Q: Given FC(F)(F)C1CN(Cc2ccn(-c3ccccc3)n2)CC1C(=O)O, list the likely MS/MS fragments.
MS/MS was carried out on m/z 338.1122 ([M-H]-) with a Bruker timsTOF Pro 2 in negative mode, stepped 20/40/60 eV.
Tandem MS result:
# abundant (30-100%)
116.0510 / 338.1136
# less abundant (5-30%)
143.0615 / 250.0979 / 254.1096 / 270.1046 / 274.1156 / 318.1066
# low abundance (0-5%)
69.0151
